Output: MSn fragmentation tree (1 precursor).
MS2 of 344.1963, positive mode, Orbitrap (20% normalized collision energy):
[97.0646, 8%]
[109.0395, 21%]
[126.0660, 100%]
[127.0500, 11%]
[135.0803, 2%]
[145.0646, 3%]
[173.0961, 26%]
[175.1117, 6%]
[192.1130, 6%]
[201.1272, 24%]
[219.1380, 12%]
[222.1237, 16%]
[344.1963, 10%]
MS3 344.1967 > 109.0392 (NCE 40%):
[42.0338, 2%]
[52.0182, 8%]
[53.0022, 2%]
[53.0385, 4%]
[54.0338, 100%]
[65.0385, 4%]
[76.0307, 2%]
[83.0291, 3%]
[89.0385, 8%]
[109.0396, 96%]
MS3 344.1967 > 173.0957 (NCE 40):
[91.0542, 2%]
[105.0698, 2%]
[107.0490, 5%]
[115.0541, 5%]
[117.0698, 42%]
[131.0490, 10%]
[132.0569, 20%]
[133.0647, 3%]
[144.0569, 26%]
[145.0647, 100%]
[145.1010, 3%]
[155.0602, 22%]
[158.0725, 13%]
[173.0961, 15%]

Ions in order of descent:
C19H26N3O3+ -(C14H21NO2)-> C5H5N2O+
C19H26N3O3+ -(C7H13N3O2)-> C12H13O+
ADDUCT: [M+H]+
FORMULA: C19H25N3O3
SMILES: CCOc1ccc(C2(CNC(=O)c3ccn(C)n3)CCOCC2)cc1
